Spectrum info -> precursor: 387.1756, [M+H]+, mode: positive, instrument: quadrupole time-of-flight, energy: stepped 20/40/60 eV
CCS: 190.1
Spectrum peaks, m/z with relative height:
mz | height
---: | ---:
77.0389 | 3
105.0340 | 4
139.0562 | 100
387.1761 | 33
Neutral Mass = 386.1676
Precursor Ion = C18H28FN2O4S+
Fragments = 139.0562 C8H8FO+; 105.0340 C7H5O+
Diagnostic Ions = 77.0389 = phenyl
Formula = C18H27FN2O4S
Rdbe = 6
Groups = methoxy; tertiary amine; sulfonamide; benzene ring; piperidine; aryl fluoride
Name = N-{1-[(3-fluoro-4-methoxyphenyl)methyl]piperidin-4-yl}-1-(oxolan-2-yl)methanesulfonamide
Smiles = COc1ccc(CN2CCC(NS(=O)(=O)CC3CCCO3)CC2)cc1F
